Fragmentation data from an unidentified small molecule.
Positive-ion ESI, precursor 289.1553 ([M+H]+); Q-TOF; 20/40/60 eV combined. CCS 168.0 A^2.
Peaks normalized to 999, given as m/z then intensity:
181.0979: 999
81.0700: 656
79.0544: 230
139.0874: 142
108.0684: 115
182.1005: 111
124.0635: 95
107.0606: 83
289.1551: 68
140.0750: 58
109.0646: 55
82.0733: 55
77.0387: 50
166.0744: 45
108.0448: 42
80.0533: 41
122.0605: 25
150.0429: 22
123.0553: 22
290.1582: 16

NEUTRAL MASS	288.1474
PRECURSOR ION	C16H21N2O3+
FRAGMENTS	181.0979 C9H13N2O2+; 139.0874 C7H11N2O+; 108.0684 C6H8N2+; 81.0700 C6H9+; 79.0544 C6H7+
DIAGNOSTIC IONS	77.0387 = phenyl
FORMULA	C16H20N2O3
RDBE	8
GROUPS	amide, methoxy, benzene ring
SMILES	c1(OC)ccc(NC(C)=O)cc1NC(=O)C1CC=CCC1
NAME	N-(5-acetamido-2-methoxyphenyl)cyclohex-3-ene-1-carboxamide
